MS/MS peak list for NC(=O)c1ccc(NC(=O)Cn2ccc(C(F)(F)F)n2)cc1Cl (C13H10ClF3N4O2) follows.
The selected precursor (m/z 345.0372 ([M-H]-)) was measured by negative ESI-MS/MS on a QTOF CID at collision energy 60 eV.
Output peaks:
135.018:1.00 [C4H2F3N2-] 129.027:0.37 [C5H3F2N2-] 82.010:0.12 89.015:0.10 [C5HN2-] 87.005:0.09 109.021:0.09 [C5H2FN2-] 133.041:0.09 [C7H5N2O-] 90.035:0.08 [C6H4N-]
Collision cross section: 175.2
